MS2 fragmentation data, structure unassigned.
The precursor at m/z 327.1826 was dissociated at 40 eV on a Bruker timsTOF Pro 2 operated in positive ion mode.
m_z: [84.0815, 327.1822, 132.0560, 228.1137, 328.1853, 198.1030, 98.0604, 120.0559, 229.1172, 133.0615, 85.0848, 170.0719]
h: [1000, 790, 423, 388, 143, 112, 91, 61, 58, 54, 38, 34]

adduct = [M+H]+
formula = C18H22N4O2
smiles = N#Cc1cnccc1N1CC2COCCC2(C(=O)N2CCCC2)C1
